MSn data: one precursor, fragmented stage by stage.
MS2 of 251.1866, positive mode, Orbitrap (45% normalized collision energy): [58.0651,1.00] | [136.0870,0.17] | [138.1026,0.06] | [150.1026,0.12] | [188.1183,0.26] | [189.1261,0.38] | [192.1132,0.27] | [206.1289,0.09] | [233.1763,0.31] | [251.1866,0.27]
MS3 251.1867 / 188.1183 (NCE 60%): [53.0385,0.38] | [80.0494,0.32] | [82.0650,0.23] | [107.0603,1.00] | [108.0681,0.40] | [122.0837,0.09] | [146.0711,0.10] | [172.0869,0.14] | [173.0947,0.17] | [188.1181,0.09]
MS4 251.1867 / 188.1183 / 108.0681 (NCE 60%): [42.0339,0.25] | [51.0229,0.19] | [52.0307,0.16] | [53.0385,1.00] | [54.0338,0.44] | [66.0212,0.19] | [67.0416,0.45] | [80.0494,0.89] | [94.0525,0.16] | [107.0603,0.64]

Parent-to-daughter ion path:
C13H23N4O+, minus C2H9NO gives C11H14N3+, minus C5H6N gives C6H8N2+
1. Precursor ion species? [M+H]+
2. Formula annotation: C13H22N4O
3. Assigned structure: CCc1cc(N2CCC(O)(CN(C)C)C2)ncn1
